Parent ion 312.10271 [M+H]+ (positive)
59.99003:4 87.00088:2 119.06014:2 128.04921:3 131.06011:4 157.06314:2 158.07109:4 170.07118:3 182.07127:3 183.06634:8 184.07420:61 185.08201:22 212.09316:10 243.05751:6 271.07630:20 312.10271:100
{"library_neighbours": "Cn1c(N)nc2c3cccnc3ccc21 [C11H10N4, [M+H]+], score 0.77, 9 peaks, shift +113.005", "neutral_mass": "311.0953", "formula": "C14H13N7S", "fragments": "271.07630 C12H11N6S+; 243.05751 C11H9N5S+; 158.07109 C9H8N3+", "smiles": "c1ccccc1-n1ncc(-c2nnc3n2N=C(C)CS3)c1N", "instrument": "Orbitrap ID-X", "collision_energy": "merged NCE 20/45/60"}
